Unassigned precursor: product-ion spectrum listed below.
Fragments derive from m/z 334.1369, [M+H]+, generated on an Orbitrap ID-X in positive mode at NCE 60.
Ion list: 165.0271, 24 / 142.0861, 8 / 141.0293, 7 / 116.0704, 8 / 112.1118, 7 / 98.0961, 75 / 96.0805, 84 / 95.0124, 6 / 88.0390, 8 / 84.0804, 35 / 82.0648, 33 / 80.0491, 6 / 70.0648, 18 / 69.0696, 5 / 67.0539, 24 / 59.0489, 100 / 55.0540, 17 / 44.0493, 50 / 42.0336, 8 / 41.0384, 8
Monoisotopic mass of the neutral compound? 333.1300
Precursor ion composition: C14H19F3N3O3+
Can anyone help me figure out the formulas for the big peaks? 165.0271 C5H4F3N2O+; 98.0961 C6H12N+; 96.0805 C6H10N+; 84.0804 C5H10N+; 82.0648 C5H8N+; 67.0539 C5H7+; 59.0489 C3H7O+; 44.0493 C2H6N+
Looking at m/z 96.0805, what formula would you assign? C6H10N+
Seeing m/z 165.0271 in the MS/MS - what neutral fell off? C9H15NO2
Diagnostic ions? 84.0804 = tetrahydropyridinium (piperidine type)
Formula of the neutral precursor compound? C14H18F3N3O3
What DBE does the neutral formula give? 6
Functional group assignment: amide; piperidine; pyrimidine; trifluoromethyl
What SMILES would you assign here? CCOCC(=O)N1CCC(Oc2nccc(C(F)(F)F)n2)CC1
